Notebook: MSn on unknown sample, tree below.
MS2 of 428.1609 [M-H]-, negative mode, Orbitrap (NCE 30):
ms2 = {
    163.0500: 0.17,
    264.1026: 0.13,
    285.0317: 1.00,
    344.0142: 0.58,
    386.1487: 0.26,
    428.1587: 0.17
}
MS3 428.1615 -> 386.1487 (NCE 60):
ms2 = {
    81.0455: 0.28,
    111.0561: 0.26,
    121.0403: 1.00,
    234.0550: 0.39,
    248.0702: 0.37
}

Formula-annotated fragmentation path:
C25H22N3O4- -(C2H2O)-> C23H20N3O3-
Formula	C25H23N3O4
Smiles	COc1ccc(-c2cc(C(=O)NN=C(C)c3ccc(C)o3)c3ccccc3n2)c(OC)c1
